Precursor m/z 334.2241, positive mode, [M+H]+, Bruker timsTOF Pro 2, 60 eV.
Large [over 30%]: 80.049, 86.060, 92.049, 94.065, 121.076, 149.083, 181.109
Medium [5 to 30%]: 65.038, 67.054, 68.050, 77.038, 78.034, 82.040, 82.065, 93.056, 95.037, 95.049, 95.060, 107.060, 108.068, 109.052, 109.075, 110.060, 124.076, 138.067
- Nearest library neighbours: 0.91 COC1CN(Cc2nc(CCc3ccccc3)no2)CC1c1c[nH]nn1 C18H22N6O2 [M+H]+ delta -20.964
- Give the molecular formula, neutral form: C17H27N5O2
- Exercise: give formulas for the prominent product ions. 181.109 C8H13N4O+, 149.083 C7H9N4+, 121.076 C7H9N2+, 94.065 C6H8N+, 80.049 C5H6N+
- Which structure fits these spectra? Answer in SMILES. n1nc(C2CN(CC(=O)N(C3CCCC3)C3CC3)CC2OC)c[nH]1
- Library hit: N-cyclopentyl-N-cyclopropyl-2-[(3S,4S)-3-methoxy-4-(1H-1,2,3-triazol-4-yl)pyrrolidin-1-yl]acetamide
